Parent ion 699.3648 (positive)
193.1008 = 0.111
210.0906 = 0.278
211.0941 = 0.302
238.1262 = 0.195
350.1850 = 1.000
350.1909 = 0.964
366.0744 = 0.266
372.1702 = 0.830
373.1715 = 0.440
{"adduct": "[2M+H]+", "neutral_mass": "349.1790", "formula": "C21H23N3O2", "fragments": "350.1850 C21H24N3O2+, 210.0906 C14H12NO+, 193.1008 C15H13+", "smiles": "Cc1cc(CNC(=O)N2CCC(c3cccc4ccccc34)CC2)no1", "instrument": "Bruker timsTOF Pro 2", "collision_energy": "stepped 20/40/60 eV", "ccs": "260.1"}
